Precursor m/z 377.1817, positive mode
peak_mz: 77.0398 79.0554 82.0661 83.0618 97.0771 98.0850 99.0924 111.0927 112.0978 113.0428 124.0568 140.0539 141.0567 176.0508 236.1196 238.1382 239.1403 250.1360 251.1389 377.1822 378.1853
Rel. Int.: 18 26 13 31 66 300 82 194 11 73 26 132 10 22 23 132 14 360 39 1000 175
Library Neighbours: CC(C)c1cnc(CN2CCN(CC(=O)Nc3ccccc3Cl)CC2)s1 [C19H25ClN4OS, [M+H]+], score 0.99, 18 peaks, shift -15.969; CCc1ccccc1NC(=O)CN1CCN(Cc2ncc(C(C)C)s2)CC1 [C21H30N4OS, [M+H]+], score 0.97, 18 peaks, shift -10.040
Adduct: [M+H]+
Candidate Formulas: C16H26F2N4O2S (-0.1 ppm), C18H30ClFN2OS (-1.9 ppm), C19H25FN4OS (+3.0 ppm), C10H24F3N8O2P (+8.6 ppm); 85 CHNOPSFCl formulas within 10 ppm
Formula: C19H25FN4OS
Fragments: 250.1360 C13H17FN3O+, 111.0927 C6H11N2+, 99.0924 C5H11N2+, 98.0850 C5H10N2+, 97.0771 C5H9N2+
Smiles: C1CN(CC(=O)Nc2ccccc2F)CCN1Cc1ncc(C(C)C)s1
Instrument: Bruker timsTOF Pro 2
Collision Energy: 20/40/60 eV combined
Ccs: 195.3
